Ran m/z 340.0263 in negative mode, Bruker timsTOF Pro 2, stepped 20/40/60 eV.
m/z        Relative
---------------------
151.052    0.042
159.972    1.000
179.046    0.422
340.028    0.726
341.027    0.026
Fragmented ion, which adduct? [M-H]-
Candidate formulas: C11H16ClNO7S (-0.1 ppm), C14H13Cl2N3O3 (+0.5 ppm), C13H7N7O3S (+1.4 ppm), C12H12Cl2F3N3O (+7.7 ppm); 112 CHNOPSFCl formulas within 10 ppm
What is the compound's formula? C14H13Cl2N3O3
Which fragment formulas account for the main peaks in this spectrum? 179.046 C8H7N2O3-; 159.972 C6H4Cl2N-; 151.052 C7H7N2O2-
Q: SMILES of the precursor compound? c1(Cl)ccc(Cl)cc1NC(=O)CNC(=O)c1ncoc1CC
